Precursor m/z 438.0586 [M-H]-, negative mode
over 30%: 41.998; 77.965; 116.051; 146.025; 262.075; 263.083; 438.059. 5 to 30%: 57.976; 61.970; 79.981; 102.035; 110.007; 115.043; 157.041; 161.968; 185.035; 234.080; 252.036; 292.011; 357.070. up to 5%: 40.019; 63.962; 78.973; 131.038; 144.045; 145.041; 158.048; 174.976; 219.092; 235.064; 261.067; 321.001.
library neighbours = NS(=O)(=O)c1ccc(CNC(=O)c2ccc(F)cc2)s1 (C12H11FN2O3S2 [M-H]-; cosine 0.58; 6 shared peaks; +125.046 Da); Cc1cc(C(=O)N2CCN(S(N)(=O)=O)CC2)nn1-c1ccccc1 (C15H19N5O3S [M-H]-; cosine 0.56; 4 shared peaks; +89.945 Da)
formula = C21H17N3O4S2
smiles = NS(=O)(=O)c1ccc(CNC(=O)c2ccccc2-c2ncc(-c3ccccc3)o2)s1
instrument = Orbitrap ID-X, MSn scans merged into one pseudo-MS2
collision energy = merged NCE 20/40/45/60
